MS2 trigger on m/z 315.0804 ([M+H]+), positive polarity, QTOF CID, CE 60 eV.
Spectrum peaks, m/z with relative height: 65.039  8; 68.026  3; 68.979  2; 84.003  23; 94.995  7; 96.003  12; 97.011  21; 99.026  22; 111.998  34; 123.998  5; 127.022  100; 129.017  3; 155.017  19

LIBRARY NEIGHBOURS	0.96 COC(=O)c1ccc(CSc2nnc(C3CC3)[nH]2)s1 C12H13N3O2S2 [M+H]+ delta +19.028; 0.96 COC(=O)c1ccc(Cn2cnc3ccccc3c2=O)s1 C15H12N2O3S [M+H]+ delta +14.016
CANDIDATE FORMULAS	C16H14N2O3S (+1.9 ppm), C14H16FO5P (+3.8 ppm), C9H19N2O6PS (+9.5 ppm); 68 CHNOPSFCl formulas within 10 ppm
FORMULA	C16H14N2O3S
GROUPS	ester; methoxy; benzene ring; thiophene; pyrimidine
SMILES	C(=O)(OC)c1ccc(Cn2cnc3c(C)cccc3c2=O)s1
